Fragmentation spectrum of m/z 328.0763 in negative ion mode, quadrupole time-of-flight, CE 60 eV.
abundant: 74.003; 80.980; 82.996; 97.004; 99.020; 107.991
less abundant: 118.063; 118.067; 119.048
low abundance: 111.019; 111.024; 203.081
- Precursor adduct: [M-H]-
- what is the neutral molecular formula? C16H15N3O3S
- Translate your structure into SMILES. c1ccccc1CCNC(=O)Cn1nc(-c2cccs2)oc1=O
- Putative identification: 2-[2-oxo-5-(thiophen-2-yl)-2,3-dihydro-1,3,4-oxadiazol-3-yl]-N-(2-phenylethyl)acetamide
